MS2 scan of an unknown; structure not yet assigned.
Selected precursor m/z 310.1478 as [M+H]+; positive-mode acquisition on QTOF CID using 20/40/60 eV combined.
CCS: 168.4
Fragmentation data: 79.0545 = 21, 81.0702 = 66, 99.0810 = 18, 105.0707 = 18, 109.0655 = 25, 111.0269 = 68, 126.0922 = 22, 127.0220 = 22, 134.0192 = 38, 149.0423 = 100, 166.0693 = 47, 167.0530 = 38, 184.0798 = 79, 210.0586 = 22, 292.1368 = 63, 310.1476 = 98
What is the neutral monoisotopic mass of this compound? 309.1399. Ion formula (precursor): C16H24NO3S+. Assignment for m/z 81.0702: C6H9+. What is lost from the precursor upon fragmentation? H2O (water) to 292.1368. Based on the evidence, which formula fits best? C16H23NO3S. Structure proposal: C1Cc2sccc2C(C)(CNC(=O)C2(O)CCCCC2)O1. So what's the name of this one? 1-hydroxy-N-({4-methyl-4H,6H,7H-thieno[3,2-c]pyran-4-yl}methyl)cyclohexane-1-carboxamide.
